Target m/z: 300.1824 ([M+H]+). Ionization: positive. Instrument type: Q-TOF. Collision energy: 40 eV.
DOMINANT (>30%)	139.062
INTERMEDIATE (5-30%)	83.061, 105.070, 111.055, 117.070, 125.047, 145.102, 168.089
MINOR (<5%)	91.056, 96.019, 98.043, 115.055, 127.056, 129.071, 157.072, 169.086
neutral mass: 299.1746
precursor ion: C16H22N5O+
fragments: 168.089 C6H10N5O+; 145.102 C11H13+; 139.062 C5H7N4O+; 125.047 C4H5N4O+; 117.070 C9H9+; 115.055 C9H7+; 96.019 C3H2N3O+; 91.056 C7H7+
diagnostic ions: 91.056 = benzyl/tropylium
formula: C16H21N5O
rdbe: 9
groups: amide; primary amine; benzene ring
smiles: CC1(C)CN(C(=O)c2cn(CCN)nn2)C1c1ccccc1
